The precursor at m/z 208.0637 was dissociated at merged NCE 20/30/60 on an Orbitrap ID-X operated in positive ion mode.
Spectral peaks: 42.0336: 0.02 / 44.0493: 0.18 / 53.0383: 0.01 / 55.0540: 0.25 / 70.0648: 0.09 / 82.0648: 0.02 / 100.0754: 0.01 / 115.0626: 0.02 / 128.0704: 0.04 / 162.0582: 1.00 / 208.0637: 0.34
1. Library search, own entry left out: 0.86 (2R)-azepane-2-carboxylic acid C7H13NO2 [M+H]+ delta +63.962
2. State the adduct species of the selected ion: [M+H]+
3. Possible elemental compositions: C10H10ClN3 (+0.5 ppm), C7H13NO4S (-0.5 ppm), C5H7F2N5O2 (-1.7 ppm), C8H6FN5O (+3.8 ppm), C6H11FN3O2P (-4.2 ppm)
4. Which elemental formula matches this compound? C7H13NO4S
5. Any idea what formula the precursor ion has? C7H14NO4S+
6. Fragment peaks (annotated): 162.0582 C6H12NO2S+; 128.0704 C6H10NO2+; 70.0648 C4H8N+; 55.0540 C4H7+; 44.0493 C2H6N+
7. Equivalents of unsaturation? 2
8. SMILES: CN(CC(=O)O)C1CCS(=O)(=O)C1
